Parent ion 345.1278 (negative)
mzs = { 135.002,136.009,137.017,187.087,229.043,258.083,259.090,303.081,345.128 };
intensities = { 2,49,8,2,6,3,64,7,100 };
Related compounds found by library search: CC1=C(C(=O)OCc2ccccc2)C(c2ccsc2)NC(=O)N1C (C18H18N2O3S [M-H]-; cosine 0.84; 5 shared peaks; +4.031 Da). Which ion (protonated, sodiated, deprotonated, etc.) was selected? [M-H]-. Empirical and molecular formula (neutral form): C18H22N2O3S. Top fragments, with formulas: 259.090 C14H15N2OS-; 137.017 C6H5N2S-; 136.009 C6H4N2S-. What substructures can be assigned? ester, amide, nitrile, thiophene. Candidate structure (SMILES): CC(C)OC(=O)c1sc(NC(=O)C2CC3CCC2C3)c(C#N)c1C. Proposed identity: isopropyl 5-[(bicyclo[2.2.1]hept-2-ylcarbonyl)amino]-4-cyano-3-methyl-2-thiophenecarboxylate. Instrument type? Orbitrap ID-X. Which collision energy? stepped or merged NCE 20/60.
